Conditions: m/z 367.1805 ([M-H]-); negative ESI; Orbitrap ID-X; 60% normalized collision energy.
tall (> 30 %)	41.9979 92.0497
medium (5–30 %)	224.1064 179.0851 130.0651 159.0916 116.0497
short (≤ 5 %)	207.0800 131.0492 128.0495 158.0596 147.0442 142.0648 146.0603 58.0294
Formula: C25H24N2O
Smiles: O=C(CC(c1ccccc1)c1ccccc1)NCCc1c[nH]c2ccccc12
